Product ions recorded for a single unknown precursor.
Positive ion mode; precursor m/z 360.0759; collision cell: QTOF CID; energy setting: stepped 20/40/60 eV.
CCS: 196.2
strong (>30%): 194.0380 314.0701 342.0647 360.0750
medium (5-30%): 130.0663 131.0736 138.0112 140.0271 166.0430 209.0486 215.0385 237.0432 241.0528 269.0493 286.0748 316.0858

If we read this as [M+H]+, the neutral should be 360.0759 - 1.0073 = 359.0686 Da.
Formula: C17H14ClN3O4, +3.7 ppm, RDBE 12 (one of 118 candidates at 10 ppm).
Product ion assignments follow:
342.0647 C17H13ClN3O3+, loss of water (H2O)
314.0701 C16H13ClN3O2+, loss of formic acid (or H2O + CO) (CH2O2)
237.0432 C11H10ClN2O2+, loss of C6H5NO2
194.0380 C10H9ClNO+, loss of C7H6N2O3
138.0112 C7H5ClN+, loss of C10H10N2O4
Give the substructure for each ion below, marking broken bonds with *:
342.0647 *C(=O)c1ccc(C(=O)NC2CCN(c3cccc(Cl)c3)C2=O)cn1
314.0701 *c1ccc(C(=O)NC2CCN(c3cccc(Cl)c3)C2=O)cn1
237.0432 *C(=O)NC1CCN(c2cccc(Cl)c2)C1=O
194.0380 *C1CCN(c2cccc(Cl)c2)C1=O
Formula C17H14ClN3O4 - structure N1(c2cccc(Cl)c2)CCC(NC(=O)c2ccc(C(=O)O)nc2)C1=O.
